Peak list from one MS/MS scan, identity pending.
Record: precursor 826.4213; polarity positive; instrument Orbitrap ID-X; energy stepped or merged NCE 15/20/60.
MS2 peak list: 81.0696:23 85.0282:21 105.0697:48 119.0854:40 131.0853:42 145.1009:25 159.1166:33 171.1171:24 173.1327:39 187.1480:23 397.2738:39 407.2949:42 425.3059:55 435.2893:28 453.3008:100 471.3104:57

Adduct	[M+NH4]+
Formula	C41H60O16
Smiles	C=C1CCC2(C(=O)OC3OC(CO)C(O)C(O)C3O)CCC3(C)C(=CCC4C5(C)CC(O)C(OC6OC(C(=O)O)C(O)C(O)C6O)C(C)(C=O)C5CCC43C)C2C1
